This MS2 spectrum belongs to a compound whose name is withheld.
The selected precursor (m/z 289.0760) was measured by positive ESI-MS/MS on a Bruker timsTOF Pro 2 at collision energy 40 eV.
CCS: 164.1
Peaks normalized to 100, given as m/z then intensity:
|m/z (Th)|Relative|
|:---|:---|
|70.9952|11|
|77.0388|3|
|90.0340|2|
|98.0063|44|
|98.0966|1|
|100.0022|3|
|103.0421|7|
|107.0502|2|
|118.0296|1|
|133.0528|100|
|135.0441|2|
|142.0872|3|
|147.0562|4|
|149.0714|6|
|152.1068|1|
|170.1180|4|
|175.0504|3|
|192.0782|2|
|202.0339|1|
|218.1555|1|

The [M+H]+ assignment implies a neutral mass of 289.0760 - 1.0073 = 288.0687 Da.
Formula: C13H12N4O2S, +2.2 ppm, RDBE 10 (one of 50 candidates at 10 ppm).
Fragment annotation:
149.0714 C8H9N2O+, loss of C5H4N2OS
147.0562 C8H7N2O+, loss of C5H6N2OS
98.0063 C4H4NS+, loss of C9H9N3O2
77.0388 C6H5+, loss of C7H8N4O2S; phenyl
Proposed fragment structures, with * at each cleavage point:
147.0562 *c1ccc(-c2nnc(*)o2)cc1
98.0063 *Cc1cscn1
77.0388 *c1ccc(*)cc1
This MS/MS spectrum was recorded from COc1ccc(-c2nnc(NCc3cscn3)o2)cc1, which has the formula C13H12N4O2S.
